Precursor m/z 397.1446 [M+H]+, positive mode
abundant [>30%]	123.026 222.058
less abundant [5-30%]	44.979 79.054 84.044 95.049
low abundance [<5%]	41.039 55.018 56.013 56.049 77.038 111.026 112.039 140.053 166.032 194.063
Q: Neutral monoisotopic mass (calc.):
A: 396.1368
Q: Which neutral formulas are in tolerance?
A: C19H20N6O2S (+1.2 ppm), C11H24F3N4O6P (-3.1 ppm), C24H17FN4O (-3.3 ppm), C18H31Cl2O3P (-3.7 ppm); 75 CHNOPSFCl formulas within 5 ppm
Q: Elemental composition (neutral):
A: C19H20N6O2S
Q: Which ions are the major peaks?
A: 222.058 C11H12NO2S+, 123.026 C7H7S+, 95.049 C6H7O+, 84.044 C4H6NO+, 79.054 C6H7+
Q: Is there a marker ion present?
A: 77.038 = phenyl
Q: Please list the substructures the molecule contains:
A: amide; benzene ring; thiophene
Q: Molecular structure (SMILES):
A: Cn1nnnc1-c1cccc(NC(=O)CCC(=O)N2CCc3sccc3C2)c1
Q: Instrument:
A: Orbitrap ID-X, MSn scans merged into one pseudo-MS2
Q: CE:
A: merged NCE 15/20/40/60
